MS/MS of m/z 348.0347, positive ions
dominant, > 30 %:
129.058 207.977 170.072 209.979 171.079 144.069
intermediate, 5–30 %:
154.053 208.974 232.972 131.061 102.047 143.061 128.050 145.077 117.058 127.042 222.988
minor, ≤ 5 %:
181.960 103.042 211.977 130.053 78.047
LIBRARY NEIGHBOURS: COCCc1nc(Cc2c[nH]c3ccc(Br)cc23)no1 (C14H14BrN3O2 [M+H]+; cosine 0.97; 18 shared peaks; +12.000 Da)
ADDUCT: [M+H]+
FORMULA: C15H14BrN3O2
FRAGMENTS: 207.977 C9H7BrN+, 170.072 C10H8N3+, 129.058 C9H7N+, 128.050 C9H6N+, 127.042 C9H5N+, 117.058 C8H7N+
GROUPS: benzene ring; indole; aryl bromide
SMILES: Brc1ccc2[nH]cc(Cc3noc(C4CCOC4)n3)c2c1
INSTRUMENT: Bruker timsTOF Pro 2
COLLISION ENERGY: 60 eV
CCS: 165.4
